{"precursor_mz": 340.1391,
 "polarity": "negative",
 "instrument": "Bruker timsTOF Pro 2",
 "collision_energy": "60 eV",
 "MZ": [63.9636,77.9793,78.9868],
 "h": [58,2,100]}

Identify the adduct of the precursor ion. [M-H]-. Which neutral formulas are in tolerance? C17H24FNO3S (+0.8 ppm), C11H20N9O2P (-4.0 ppm), C13H23F3N3O2P (-4.8 ppm), C17H19N5O3 (-7.1 ppm), C16H27Cl2F2N (-7.3 ppm); 45 CHNOPSFCl formulas within 10 ppm. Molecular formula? C17H24FNO3S. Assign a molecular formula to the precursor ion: C17H23FNO3S-. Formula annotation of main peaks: 78.9868 CH3O2S-, 63.9636 O2S-. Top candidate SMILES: c1(F)cccc(C(C)(C)CNC(=O)CS(=O)(=O)C2CCCC2)c1.
